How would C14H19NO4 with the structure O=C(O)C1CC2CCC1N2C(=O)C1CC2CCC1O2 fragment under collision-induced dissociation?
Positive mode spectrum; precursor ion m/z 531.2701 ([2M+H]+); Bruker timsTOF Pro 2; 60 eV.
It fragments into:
m/z	relative abundance %	assignment
79.055	13	C6H7+
82.066	7	C5H8N+
124.076	26	C7H10NO+
125.061	12	C7H9O2+
142.087	100	C7H12NO2+
248.131	9	C14H18NO3+
266.142	8	C14H20NO4+
Ion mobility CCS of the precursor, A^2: 215.5
